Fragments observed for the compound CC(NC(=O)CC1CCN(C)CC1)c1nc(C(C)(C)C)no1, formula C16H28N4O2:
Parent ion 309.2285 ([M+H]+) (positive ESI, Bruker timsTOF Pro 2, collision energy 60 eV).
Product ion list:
> 30 %: 96.081 [C6H10N+]. 5–30 %: 140.108 [C8H14NO+], 94.066 [C6H8N+], 81.058 [C5H7N+], 83.050 [C5H7O+], 112.113 [C7H14N+], 80.050 [C5H6N+]. ≤ 5 %: 79.055 [C6H7+], 68.050 [C4H6N+], 98.097 [C6H12N+].
